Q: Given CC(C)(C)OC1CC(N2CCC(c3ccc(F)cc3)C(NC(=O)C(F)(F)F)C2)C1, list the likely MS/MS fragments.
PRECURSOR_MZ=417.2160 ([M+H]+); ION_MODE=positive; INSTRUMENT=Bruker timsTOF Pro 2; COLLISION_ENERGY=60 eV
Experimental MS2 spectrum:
109.045   100; 149.077   74 "C10H10F+"; 146.053   51; 161.077   35; 108.081   21; 147.061   21; 135.061   20 "C9H8F+"; 133.045   15 "C9H6F+"
